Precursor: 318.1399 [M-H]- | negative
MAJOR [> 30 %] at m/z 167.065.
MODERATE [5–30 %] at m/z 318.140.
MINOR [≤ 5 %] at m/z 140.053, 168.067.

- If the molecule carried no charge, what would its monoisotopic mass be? 319.1467
- Formulas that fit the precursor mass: C15H21N5OS (+1.6 ppm), C10H16F3N9 (-2.8 ppm), C20H18FN3 (-4.1 ppm), C17H22ClN3O (+6.4 ppm), C7H20ClF2N9O (+7.6 ppm); 31 CHNOPSFCl formulas within 10 ppm
- Which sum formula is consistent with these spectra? C15H21N5OS
- Composition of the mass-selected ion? C15H20N5OS-
- Output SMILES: CC(C)n1ccc(NC(=O)Nc2nc3c(s2)CCC3(C)C)n1
- Name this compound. 1-{4,4-dimethyl-4H,5H,6H-cyclopenta[d][1,3]thiazol-2-yl}-3-[1-(propan-2-yl)-1H-pyrazol-3-yl]urea
- Instrument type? Bruker timsTOF Pro 2
- Which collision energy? 20 eV
- Collision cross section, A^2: 190.5
